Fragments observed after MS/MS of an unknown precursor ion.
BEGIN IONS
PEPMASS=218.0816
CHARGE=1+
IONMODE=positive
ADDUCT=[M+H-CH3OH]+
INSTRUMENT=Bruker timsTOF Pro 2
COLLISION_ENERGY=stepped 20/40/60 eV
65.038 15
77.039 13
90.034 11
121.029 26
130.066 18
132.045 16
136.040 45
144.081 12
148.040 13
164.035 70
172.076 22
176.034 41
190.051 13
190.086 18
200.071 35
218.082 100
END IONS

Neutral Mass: 249.1001
Precursor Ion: C12H12NO3+
Fragments: 200.071 C12H10NO2+, 176.034 C9H6NO3+, 164.035 C8H6NO3+, 136.040 C7H6NO2+, 121.029 C7H5O2+
Neutral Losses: H2O (water) to 200.071
Diagnostic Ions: 77.039 = phenyl
Formula: C13H15NO4
Rdbe: 7
Groups: carboxylic acid; amide; methoxy; benzene ring
Smiles: COC(C(=O)Nc1cccc(C(=O)O)c1)C1CC1
